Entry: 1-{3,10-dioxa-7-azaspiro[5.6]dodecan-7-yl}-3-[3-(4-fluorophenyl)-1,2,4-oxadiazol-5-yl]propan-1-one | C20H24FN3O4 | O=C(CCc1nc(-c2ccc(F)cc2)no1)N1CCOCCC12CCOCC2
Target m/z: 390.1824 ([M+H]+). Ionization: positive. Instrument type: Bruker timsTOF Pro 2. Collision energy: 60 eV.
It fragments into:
**30-100%** 77.0387 [C6H5+] 79.0543 [C6H7+] 81.0699 [C6H9+] 91.0544 [C7H7+] 98.0602 [C5H8NO+] 126.0552 [C6H8NO2+] 137.0512 [C7H6FN2+] 148.0559
**5-30%** 70.0652 [C4H8N+] 93.0695 [C7H9+] 95.0292 [C6H4F+] 146.0410 163.0674 [C9H8FN2+] 174.0348 [C10H5FNO+] 191.0624 [C10H8FN2O+]
**0-5%** 136.0570
